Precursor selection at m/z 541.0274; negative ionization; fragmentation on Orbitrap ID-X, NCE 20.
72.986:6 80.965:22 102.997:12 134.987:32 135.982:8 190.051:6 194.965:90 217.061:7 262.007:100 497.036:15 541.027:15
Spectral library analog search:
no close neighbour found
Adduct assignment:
[M-H]-
Neutral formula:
C18H18N6O8S3
What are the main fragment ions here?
497.036 C17H17N6O6S3-, 194.965 C2H3N4O3S2-, 190.051 C10H8NO3-, 80.965 HO3S-
Identify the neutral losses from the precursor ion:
CO2 (carbon dioxide) to 497.036
Class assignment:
Beta lactams
Tentative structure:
O=C(O)C1=C(CSc2nnnn2CS(=O)(=O)O)CSC2C(NC(=O)C(O)c3ccccc3)C(=O)N12
What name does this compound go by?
Cefonicid
